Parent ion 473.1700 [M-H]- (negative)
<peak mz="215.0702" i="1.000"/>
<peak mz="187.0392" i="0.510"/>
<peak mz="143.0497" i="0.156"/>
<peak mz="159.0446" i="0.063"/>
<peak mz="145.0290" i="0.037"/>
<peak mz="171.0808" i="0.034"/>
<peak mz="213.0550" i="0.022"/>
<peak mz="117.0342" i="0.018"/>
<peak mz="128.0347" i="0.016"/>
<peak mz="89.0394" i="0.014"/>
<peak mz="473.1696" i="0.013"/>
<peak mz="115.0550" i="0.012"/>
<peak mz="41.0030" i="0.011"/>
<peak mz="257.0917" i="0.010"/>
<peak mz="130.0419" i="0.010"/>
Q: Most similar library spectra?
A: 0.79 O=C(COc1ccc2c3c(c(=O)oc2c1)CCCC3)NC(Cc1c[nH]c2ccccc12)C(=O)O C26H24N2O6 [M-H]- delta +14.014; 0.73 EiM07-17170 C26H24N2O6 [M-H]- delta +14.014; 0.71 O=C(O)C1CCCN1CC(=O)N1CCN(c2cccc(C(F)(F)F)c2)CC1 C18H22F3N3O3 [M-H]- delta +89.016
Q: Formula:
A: C27H26N2O6
Q: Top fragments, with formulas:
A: 215.0702 C13H11O3-, 187.0392 C11H7O3-, 171.0808 C12H11O-, 159.0446 C10H7O2-, 145.0290 C9H5O2-, 143.0497 C10H7O-
Q: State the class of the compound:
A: Organic acids and derivatives / Carboxylic acids and derivatives
Q: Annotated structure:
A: CC(Oc1ccc2c3c(c(=O)oc2c1)CCCC3)C(=O)NC(Cc1c[nH]c2ccccc12)C(=O)O
Q: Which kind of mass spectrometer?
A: Orbitrap ID-X, MSn scans merged into one pseudo-MS2
Q: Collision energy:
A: stepped or merged NCE 20/30/40/60
